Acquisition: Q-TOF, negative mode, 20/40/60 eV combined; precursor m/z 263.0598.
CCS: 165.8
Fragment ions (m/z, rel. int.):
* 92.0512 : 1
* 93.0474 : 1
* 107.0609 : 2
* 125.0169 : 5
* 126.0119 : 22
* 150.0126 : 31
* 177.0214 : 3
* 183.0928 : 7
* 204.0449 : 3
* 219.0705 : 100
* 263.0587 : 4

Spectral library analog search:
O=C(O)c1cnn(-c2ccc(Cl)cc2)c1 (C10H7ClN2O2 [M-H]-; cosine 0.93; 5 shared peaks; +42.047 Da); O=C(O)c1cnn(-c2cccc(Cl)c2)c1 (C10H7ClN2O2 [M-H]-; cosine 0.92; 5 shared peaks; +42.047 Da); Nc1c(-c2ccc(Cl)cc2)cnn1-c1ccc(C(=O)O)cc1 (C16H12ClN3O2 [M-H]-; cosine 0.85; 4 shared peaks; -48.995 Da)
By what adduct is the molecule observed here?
[M-H]-
Elemental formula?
C13H13ClN2O2
Precursor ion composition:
C13H12ClN2O2-
Which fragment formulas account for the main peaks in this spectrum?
219.0705 C12H12ClN2-; 204.0449 C11H9ClN2-; 183.0928 C12H11N2-
Structure, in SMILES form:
n1(-c2ccc(Cl)cc2)ncc(C(=O)O)c1C(C)C
